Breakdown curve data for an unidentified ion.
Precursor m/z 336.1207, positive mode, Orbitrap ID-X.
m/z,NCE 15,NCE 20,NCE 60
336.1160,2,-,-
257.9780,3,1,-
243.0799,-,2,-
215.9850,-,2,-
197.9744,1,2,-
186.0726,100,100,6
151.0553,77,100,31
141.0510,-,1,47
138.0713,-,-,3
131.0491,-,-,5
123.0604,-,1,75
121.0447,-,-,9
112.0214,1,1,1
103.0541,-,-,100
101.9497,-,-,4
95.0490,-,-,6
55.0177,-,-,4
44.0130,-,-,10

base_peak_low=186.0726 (C9H10F2NO+); base_peak_high=103.0541 (C8H7+)
- Precursor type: [M+H]+
- What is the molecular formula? C18H16F3NO2
- SMILES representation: CC(C(=O)NC1CCOc2c(F)cccc21)c1c(F)cccc1F
